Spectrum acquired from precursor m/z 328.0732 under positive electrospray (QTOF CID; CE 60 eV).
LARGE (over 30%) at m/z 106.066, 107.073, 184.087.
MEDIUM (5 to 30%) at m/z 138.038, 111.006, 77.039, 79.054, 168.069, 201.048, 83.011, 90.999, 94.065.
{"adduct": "[M+H]+", "candidate_formulas": "C16H16ClF2NS (-0.2 ppm), C14H12F3N3OS (+1.9 ppm), C12H9N9OS (+2.6 ppm), C13H17ClF3NOS (-3.7 ppm), C12H16ClF2NO5 (-7.9 ppm); 78 CHNOPSFCl formulas within 10 ppm", "formula": "C14H12F3N3OS", "fragments": "201.048 C11H9N2S+; 111.006 C3H2F3O+; 107.073 C7H9N+; 106.066 C7H8N+; 77.039 C6H5+", "smiles": "Cc1cc(Sc2ncccn2)ccc1NC(=O)CC(F)(F)F"}
